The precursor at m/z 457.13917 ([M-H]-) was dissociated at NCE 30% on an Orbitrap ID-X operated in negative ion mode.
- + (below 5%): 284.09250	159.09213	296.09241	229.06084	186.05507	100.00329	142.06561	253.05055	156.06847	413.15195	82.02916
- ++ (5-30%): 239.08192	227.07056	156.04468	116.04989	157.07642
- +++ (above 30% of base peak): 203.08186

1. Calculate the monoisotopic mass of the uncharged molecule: 458.1478
2. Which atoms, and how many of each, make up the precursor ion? C26H21N2O6-
3. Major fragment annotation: 227.07056 C14H11O3-; 203.08186 C11H11N2O2-; 116.04989 C8H6N-
4. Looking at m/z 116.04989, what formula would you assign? C8H6N-
5. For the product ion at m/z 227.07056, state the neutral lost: C12H10N2O3
6. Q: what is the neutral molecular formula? C26H22N2O6
7. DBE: 17
8. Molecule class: Coumarins and derivatives / Furanocoumarins
9. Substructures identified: carboxylic acid, amide, benzene ring, indole, furan
10. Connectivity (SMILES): Cc1coc2cc3oc(=O)c(CC(=O)NC(Cc4c[nH]c5ccccc45)C(=O)O)c(C)c3cc12
11. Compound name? EiM07-29544
